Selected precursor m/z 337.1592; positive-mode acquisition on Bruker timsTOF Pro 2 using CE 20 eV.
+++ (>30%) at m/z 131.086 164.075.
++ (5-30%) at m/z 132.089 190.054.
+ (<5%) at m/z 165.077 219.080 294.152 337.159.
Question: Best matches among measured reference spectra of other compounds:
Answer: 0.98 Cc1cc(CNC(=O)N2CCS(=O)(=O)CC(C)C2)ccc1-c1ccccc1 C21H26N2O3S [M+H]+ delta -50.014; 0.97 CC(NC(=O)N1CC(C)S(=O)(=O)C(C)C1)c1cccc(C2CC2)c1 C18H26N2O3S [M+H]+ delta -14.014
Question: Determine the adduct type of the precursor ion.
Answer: [M+H]+
Question: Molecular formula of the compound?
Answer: C17H24N2O3S
Question: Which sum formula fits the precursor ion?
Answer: C17H25N2O3S+
Question: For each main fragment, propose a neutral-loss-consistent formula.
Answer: 190.054 C7H12NO3S+, 164.075 C6H14NO2S+, 131.086 C10H11+
Question: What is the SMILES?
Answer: CC1C(C)S(=O)(=O)CCN1C(=O)NCc1ccc2c(c1)CCC2
